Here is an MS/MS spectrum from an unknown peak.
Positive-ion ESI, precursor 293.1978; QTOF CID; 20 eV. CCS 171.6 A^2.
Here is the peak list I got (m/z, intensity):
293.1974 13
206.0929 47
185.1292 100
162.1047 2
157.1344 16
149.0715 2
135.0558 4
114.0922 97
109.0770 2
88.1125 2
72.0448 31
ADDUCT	[M+H]+
FORMULA	C15H24N4O2
SMILES	CCN(C(=O)N(C)CC(=O)Nc1cccc(C)n1)C(C)C
